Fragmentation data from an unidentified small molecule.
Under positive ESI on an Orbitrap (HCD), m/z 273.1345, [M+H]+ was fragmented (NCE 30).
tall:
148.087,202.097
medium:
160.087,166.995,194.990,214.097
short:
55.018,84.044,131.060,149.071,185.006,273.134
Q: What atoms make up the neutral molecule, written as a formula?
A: C14H16N4O2
Q: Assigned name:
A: 1-{3-[3-(3-ethylpyridin-2-yl)-1,2,4-oxadiazol-5-yl]azetidin-1-yl}ethan-1-one
Q: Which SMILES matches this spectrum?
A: CCc1cccnc1-c1noc(C2CN(C(C)=O)C2)n1
